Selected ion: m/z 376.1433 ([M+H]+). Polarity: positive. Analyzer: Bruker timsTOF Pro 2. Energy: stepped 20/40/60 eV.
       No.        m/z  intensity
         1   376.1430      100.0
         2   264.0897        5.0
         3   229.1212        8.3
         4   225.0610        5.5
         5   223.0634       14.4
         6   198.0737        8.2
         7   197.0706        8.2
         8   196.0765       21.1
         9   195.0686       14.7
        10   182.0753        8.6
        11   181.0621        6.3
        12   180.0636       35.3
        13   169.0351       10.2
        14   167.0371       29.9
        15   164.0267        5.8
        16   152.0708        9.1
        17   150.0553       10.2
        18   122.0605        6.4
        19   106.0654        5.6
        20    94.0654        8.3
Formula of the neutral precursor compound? C19H22ClN3O3
Structural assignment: CN1CCCN(C(=O)c2coc(C3CCOCC3)n2)c2cc(Cl)ccc21
